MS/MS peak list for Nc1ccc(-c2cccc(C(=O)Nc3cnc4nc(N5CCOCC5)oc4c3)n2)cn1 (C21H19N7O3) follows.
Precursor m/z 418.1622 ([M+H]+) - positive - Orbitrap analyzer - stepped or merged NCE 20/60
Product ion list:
```text
Mz 145.0761 Int 12
Mz 155.0605 Int 11
Mz 170.0715 Int 8
Mz 172.0871 Int 97
Mz 176.0457 Int 5
Mz 203.0567 Int 9
Mz 247.0830 Int 100
Mz 418.1623 Int 44
```
